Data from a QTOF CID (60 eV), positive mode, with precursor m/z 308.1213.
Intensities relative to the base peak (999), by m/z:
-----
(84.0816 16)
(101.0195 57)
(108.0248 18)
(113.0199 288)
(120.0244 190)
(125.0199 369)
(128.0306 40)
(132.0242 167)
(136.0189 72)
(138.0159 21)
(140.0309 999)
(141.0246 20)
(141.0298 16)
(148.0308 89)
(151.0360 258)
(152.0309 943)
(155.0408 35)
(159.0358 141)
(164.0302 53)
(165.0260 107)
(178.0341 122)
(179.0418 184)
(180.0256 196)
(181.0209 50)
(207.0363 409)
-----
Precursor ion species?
[M+H]+
Monoisotopic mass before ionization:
307.1132
Formula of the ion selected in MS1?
C15H16F2N3O2+
Assign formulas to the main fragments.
207.0363 C10H5F2N2O+, 179.0418 C9H5F2N2+, 178.0341 C9H4F2N2+, 159.0358 C9H4FN2+, 113.0199 C6H3F2+
Q: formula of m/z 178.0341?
C9H4F2N2+
Q: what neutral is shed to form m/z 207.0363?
C5H11NO
From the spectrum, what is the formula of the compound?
C15H15F2N3O2
Number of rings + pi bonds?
9
What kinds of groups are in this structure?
amide, alcohol, benzene ring, pyrrolidine, pyrazole, aryl fluoride
Q: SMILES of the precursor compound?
O=C(c1cnn(-c2ccc(F)cc2F)c1)N1CCCC1CO
